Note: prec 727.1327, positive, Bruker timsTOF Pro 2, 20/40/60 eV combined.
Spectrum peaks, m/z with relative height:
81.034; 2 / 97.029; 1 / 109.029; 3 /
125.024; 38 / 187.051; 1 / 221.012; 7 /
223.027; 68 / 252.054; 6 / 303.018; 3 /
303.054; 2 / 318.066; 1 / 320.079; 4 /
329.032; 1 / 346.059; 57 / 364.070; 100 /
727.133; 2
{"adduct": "[2M+H]+", "formula": "C16H14ClN3O5", "smiles": "C1(=O)NCCN1c1cc(C(=O)NCc2ccc(C(=O)O)o2)ccc1Cl"}
